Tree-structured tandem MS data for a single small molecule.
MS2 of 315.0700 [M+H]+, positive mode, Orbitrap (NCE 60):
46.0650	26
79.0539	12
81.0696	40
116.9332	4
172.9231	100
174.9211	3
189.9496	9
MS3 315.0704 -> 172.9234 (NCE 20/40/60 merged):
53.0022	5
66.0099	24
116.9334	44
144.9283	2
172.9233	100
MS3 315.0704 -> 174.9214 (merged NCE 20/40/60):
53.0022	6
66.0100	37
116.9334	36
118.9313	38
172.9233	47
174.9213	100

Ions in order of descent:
C13H20BrN2O2+ -(C8H18N2)-> C5H2BrO2+
formula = C13H19BrN2O2
smiles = c1cc(Br)oc1C(=O)NCC1(N(C)C)CCCC1
